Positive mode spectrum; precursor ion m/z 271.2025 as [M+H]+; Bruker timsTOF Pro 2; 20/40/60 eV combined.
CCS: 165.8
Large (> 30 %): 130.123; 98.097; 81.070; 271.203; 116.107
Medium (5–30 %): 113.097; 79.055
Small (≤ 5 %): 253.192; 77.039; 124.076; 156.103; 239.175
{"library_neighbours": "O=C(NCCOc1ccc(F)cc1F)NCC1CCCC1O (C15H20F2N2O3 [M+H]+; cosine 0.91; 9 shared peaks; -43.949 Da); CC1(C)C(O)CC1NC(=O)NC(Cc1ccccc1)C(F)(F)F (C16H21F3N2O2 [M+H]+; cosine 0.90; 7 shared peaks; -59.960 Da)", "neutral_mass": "270.1943", "formula": "C14H26N2O3", "precursor_ion": "C14H27N2O3+", "fragments": "130.123 C7H16NO+; 116.107 C6H14NO+; 113.097 C7H13O+; 98.097 C6H12N+; 81.070 C6H9+", "groups": "alcohol; methoxy; urea", "smiles": "COC1CCCC(NC(=O)NCC2CCC(O)C2)C1"}
